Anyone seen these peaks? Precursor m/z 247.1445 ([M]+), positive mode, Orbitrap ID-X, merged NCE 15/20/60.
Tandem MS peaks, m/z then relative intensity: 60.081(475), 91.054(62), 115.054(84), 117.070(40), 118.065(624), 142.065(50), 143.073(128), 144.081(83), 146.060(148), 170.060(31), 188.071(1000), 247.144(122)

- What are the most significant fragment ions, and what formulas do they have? 188.071 C11H10NO2+, 143.073 C10H9N+, 118.065 C8H8N+, 115.054 C9H7+, 60.081 C3H10N+
- Which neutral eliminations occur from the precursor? C3H9N (trimethylamine) to 188.071
- Give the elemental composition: C14H19N2O2+
- What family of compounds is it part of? Amino acids, peptides, and analogues
- Substructures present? carboxylic acid; quaternary ammonium; benzene ring; indole
- Identified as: Hypaphorine
- Deduced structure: C[N+](C)(C)C(Cc1c[nH]c2ccccc12)C(=O)O
